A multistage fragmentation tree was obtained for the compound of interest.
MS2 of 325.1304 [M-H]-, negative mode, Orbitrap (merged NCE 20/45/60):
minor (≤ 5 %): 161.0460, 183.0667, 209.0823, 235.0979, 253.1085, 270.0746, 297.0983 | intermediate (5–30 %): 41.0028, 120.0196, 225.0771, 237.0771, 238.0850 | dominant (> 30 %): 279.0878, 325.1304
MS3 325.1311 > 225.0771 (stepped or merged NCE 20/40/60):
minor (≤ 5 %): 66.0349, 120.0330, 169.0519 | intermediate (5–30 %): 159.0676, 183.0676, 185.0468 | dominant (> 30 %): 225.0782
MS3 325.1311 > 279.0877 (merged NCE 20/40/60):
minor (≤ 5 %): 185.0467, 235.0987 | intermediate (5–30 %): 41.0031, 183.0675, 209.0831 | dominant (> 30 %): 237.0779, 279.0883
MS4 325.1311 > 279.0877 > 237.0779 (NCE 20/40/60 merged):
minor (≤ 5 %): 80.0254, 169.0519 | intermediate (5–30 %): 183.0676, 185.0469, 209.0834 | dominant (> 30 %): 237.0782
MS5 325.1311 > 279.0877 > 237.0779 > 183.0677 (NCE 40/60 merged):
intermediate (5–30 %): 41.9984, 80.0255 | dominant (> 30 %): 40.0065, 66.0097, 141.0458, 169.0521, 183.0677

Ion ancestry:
C17H17N4O3- -(C5H8O2)-> C12H9N4O-
C17H17N4O3- -(C2H6O)-> C15H11N4O2- -(C2H2O)-> C13H9N4O- -(C3H2O)-> C10H7N4-
So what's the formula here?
C17H18N4O3
Structure, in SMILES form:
CCOC(=O)CCc1c(C)nc2nc(-c3ccccc3)[nH]n2c1=O
